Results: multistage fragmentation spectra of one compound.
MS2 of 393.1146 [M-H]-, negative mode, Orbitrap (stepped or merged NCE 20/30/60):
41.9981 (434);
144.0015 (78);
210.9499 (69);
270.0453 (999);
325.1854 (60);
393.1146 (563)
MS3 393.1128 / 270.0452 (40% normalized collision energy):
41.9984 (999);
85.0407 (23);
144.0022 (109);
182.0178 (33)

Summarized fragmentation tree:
C18H19ClFN4O3-, minus C7H9NO gives C11H10ClFN3O2-
Composition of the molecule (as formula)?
C18H20ClFN4O3
In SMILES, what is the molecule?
C1CC(NC(=O)NC2CC(=O)N(C3CC3)C2)C(=O)N1c1ccc(F)c(Cl)c1
